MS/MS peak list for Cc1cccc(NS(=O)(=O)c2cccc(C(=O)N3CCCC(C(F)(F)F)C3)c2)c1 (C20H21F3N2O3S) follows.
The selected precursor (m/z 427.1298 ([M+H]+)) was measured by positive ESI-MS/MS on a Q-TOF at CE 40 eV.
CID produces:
**Big peaks** 107.073
**Mid-size peaks** 106.066; 210.092; 257.103; 274.054; 363.169
**Small peaks** 77.039; 79.054; 180.064; 182.096
